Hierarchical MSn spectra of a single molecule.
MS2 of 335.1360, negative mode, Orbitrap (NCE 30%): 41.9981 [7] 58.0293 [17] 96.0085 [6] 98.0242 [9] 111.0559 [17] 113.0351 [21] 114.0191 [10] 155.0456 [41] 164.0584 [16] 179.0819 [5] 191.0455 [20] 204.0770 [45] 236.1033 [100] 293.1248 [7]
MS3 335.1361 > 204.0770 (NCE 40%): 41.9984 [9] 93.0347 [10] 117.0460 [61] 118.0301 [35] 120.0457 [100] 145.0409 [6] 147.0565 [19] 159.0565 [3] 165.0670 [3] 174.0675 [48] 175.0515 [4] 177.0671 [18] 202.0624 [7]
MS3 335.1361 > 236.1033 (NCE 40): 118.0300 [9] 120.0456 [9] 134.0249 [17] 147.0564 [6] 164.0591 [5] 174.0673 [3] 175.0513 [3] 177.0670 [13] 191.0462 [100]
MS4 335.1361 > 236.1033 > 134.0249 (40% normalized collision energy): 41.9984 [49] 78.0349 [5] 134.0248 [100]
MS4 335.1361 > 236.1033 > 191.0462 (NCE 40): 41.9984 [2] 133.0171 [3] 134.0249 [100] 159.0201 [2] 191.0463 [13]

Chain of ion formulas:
C15H19N4O5- -(C5H9NO3)-> C10H10N3O2-
C15H19N4O5- -(C4H5NO2)-> C11H14N3O3- -(C2H7N)-> C9H7N2O3-
Q: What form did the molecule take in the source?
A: [M-H]-
Q: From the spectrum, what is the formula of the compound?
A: C15H20N4O5
Q: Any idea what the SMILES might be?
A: CNC(=O)c1ccc(OC)c(NC(=O)CNC(=O)CNC(C)=O)c1
